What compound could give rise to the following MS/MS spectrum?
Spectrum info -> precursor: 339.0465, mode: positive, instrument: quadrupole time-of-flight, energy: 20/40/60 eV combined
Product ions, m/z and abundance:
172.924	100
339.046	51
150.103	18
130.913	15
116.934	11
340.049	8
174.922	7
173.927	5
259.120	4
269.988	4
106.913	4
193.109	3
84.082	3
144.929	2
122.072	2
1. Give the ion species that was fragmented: [M+H]+
2. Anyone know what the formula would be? C13H15BrN4O2
3. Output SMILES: C1CCC(c2n[nH]c(C)n2)N(C(=O)c2ccoc2Br)C1
